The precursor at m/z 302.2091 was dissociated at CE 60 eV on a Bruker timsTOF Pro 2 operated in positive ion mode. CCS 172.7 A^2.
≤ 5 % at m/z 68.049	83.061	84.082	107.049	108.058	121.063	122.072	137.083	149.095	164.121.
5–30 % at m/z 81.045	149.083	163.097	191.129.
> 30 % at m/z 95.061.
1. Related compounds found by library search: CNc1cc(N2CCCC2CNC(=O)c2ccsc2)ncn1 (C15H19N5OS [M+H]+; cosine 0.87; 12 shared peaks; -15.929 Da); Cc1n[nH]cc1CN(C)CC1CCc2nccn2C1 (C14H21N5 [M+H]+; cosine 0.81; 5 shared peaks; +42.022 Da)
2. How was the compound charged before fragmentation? [M+H]+
3. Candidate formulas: C15H23N7 (+1.1 ppm), C14H28ClN5 (-5.0 ppm), C14H27N3O4 (+5.5 ppm), C9H25F2N7O2 (-6.5 ppm), C19H27NO2 (-7.8 ppm); 8 CHNOPSFCl formulas within 10 ppm
4. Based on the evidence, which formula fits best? C15H23N7
5. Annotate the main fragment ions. 191.129 C10H15N4+, 163.097 C8H11N4+, 149.083 C7H9N4+, 95.061 C5H7N2+, 84.082 C5H10N+, 81.045 C4H5N2+
6. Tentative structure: CNc1cc(N2CCCC2CNCc2cnn(C)c2)ncn1
